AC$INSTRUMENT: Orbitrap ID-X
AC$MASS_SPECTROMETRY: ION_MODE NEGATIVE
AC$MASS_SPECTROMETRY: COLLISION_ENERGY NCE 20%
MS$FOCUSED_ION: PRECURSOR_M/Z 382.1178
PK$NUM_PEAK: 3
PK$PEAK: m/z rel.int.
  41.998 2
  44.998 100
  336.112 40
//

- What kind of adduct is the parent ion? [M+HCOO]-
- Neutral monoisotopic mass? 337.1193
- Candidate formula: C16H20ClN3O3
- Looking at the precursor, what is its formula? C17H21ClN3O5-
- Determine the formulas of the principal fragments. 336.112 C16H19ClN3O3-
- Are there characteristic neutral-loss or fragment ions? 41.998 = cyanate
- Putative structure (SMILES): CC1CCN(C(=O)c2cc(N3CCNC3=O)ccc2Cl)CC1O
- Annotated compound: 1-[4-chloro-3-(3-hydroxy-4-methylpiperidine-1-carbonyl)phenyl]imidazolidin-2-one
